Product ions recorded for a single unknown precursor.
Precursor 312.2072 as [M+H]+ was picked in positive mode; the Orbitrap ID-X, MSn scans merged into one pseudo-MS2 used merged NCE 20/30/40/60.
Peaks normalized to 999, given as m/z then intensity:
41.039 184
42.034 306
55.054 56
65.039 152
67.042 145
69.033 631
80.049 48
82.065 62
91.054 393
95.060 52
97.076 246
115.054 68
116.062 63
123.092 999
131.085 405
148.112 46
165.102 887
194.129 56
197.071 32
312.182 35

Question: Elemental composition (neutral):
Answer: C19H25N3O
Question: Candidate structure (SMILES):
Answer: Cc1n[nH]c(C)c1C(C)CC(=O)N1CC(C)C1c1ccccc1
